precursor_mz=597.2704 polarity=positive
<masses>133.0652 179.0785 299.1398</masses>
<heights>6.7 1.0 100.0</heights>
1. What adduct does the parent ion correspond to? [2M+H]+
2. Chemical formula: C17H18N2O3
3. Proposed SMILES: Cc1cc(=O)c(C(=O)NCc2ccc3c(c2)CCO3)cn1C
4. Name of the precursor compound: N-[(2,3-dihydro-1-benzofuran-5-yl)methyl]-1,6-dimethyl-4-oxo-1,4-dihydropyridine-3-carboxamide
5. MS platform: Bruker timsTOF Pro 2
6. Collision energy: 20 eV
7. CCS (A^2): 226.4
